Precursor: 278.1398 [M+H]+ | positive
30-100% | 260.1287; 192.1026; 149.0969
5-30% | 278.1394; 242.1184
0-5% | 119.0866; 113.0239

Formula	C15H19NO4
Precursor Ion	C15H20NO4+
Fragments	260.1287 C15H18NO3+, 242.1184 C15H16NO2+, 192.1026 C11H14NO2+, 149.0969 C10H13O+, 113.0239 C5H5O3+
Smiles	COc1cc(CCNC(=O)C2(C(=O)O)CC2)ccc1C
Instrument	Bruker timsTOF Pro 2
Collision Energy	20 eV
